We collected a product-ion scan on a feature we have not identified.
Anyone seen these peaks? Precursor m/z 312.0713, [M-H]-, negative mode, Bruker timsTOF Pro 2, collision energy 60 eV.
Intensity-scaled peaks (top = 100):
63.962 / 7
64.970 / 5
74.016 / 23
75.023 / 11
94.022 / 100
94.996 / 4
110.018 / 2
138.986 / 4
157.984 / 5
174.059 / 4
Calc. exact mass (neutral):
313.0784
Peak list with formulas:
174.059 C7H12NO2S-, 157.984 C6H3FO2S-, 138.986 C6H3O2S-, 94.022 C6H3F-, 75.023 C6H3-, 74.016 C6H2-, 64.970 HO2S-, 63.962 O2S-
For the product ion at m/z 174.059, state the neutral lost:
C7H3FO2
Molecular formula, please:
C14H16FNO4S
Functional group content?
carboxylic acid, sulfonamide, benzene ring, pyrrolidine, aryl fluoride
What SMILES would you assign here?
O=C(O)c1ccc(S(=O)(=O)N2CC3CCCC3C2)c(F)c1
